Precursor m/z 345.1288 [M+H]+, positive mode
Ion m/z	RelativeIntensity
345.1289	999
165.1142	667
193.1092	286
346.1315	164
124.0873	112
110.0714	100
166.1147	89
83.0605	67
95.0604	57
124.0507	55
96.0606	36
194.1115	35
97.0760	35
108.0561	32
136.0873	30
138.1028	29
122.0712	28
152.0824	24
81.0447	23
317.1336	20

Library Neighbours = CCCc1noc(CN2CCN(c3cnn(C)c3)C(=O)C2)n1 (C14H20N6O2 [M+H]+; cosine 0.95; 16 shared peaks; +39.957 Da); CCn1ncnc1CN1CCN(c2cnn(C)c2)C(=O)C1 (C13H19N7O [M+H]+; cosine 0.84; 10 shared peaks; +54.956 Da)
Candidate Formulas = C13H15F3N6O2 (+1.9 ppm), C11H20N8OS2 (+4.0 ppm), C12H25O9P (-6.1 ppm), C16H22F2N2S2 (+6.6 ppm), C15H24ClF3OS (+7.8 ppm); 83 CHNOPSFCl formulas within 10 ppm
Formula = C13H15F3N6O2
Smiles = Cn1cc(N2CCN(Cc3nc(CC(F)(F)F)no3)CC2=O)cn1
Instrument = Bruker timsTOF Pro 2
Collision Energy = 20/40/60 eV combined
Ccs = 167.7
